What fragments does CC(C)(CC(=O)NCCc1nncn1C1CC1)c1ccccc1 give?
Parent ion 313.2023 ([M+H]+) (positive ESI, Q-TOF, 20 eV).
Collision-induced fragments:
mass/charge, Rel. Int., Annotation
136.0878, 13, C7H10N3+
153.1141, 100, C7H13N4+
295.1927, 7, C18H23N4+
313.2028, 83, C18H25N4O+
